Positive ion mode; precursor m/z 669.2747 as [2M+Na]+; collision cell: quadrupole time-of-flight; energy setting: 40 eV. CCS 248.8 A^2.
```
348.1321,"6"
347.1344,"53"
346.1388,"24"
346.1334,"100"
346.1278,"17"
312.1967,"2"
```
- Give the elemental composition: C19H18FN3O
- How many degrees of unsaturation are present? 12
